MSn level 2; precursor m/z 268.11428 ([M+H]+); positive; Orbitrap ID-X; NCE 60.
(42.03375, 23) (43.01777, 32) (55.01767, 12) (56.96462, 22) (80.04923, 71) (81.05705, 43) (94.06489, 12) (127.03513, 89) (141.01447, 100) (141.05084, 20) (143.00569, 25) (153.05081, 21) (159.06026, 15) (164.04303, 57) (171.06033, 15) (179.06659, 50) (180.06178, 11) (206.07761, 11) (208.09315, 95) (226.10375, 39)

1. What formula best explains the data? C14H15F2NO2
2. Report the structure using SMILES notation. CC(=O)N1CCC(C(=O)c2ccc(F)cc2F)CC1
